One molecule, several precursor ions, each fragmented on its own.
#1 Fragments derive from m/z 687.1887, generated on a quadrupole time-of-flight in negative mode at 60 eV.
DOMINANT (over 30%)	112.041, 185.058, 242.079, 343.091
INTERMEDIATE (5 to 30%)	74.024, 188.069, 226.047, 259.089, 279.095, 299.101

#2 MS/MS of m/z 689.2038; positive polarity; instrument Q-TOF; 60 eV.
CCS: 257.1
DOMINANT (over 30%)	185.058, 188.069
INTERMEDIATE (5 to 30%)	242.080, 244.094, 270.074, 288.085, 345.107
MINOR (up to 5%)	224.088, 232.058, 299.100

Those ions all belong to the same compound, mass 344.0980 from 687.1887 as [2M-H]-; 344.0983 from 689.2038 as [2M+H]+.
Chemical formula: C15H15F3N2O4. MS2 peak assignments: from the [2M-H]- precursor, 343.091 C15H14F3N2O4-, 299.101 C14H14F3N2O2-, 279.095 C14H13F2N2O2-, 112.041 C5H6NO2-, 74.024 C2H4NO2-. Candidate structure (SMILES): C1(c2ccc(C(F)(F)F)cc2)C(C(=O)NCC(=O)O)CC(=O)N1C.
